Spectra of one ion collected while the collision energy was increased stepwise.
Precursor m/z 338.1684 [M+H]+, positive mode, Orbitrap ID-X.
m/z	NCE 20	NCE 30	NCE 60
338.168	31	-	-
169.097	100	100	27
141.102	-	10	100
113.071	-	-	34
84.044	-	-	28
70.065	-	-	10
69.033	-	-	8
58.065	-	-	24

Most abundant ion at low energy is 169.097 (C8H13N2O2+); at high energy it is 141.102 (C7H13N2O+).
{"formula": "C17H21F2N3O2", "smiles": "CC1(C)NC(=O)N(CCCN2CCCc3cc(F)cc(F)c32)C1=O"}
